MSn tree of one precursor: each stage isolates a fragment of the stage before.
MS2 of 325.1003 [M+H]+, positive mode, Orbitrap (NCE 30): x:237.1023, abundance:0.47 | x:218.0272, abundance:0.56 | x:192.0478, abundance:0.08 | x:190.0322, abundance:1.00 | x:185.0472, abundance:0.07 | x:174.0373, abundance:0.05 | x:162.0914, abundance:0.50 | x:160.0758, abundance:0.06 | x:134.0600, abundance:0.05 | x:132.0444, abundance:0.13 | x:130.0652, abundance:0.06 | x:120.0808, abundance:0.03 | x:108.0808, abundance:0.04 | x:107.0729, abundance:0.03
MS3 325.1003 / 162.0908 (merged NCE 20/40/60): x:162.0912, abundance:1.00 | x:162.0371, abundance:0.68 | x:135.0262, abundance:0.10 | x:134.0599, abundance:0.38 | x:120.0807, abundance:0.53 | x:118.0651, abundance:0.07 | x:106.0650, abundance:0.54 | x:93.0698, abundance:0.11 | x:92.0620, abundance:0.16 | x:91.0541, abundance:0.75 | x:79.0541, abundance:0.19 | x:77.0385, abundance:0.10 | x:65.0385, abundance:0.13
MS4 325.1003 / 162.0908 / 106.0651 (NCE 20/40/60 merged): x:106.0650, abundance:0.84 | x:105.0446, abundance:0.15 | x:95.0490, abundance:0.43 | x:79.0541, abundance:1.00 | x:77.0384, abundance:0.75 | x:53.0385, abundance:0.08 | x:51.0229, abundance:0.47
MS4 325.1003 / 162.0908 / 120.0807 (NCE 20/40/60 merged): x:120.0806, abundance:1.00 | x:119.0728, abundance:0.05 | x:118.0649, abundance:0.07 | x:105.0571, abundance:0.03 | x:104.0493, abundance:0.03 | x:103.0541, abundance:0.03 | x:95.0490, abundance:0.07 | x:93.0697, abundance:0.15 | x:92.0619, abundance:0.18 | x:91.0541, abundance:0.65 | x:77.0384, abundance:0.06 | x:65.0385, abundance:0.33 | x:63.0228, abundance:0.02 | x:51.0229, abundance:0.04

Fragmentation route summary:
C18H17N2O2S+, minus C8H5NOS gives C10H12NO+, minus C3H4O gives C7H8N+
C18H17N2O2S+, minus C8H5NOS gives C10H12NO+, minus C2H2O gives C8H10N+
{"formula": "C18H16N2O2S", "smiles": "Cc1ccc(N2C(=O)CCSC23C(=O)Nc2ccccc23)cc1"}
